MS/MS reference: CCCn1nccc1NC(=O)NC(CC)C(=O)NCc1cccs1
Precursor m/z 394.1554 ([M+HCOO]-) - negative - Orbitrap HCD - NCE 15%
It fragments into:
>30%: 223.0532; 348.1484; 197.0741
